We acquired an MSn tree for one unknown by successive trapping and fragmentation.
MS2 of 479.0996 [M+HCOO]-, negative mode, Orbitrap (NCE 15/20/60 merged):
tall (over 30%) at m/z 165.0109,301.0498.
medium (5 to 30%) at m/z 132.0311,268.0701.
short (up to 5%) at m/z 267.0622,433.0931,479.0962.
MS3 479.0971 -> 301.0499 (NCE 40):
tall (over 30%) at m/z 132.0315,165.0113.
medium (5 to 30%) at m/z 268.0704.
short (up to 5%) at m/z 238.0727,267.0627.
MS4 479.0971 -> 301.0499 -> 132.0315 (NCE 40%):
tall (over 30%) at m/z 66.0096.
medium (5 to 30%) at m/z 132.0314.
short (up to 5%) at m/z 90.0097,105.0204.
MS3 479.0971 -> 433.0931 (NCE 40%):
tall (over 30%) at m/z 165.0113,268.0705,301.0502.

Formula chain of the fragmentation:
C18H19N6O8S- -(CH2O2)-> C17H17N6O6S-
What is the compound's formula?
C17H18N6O6S
Can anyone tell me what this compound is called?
NBTGR
Which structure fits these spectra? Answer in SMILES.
Nc1nc(SCc2ccc([N+](=O)[O-])cc2)c2ncn(C3OC(CO)C(O)C3O)c2n1
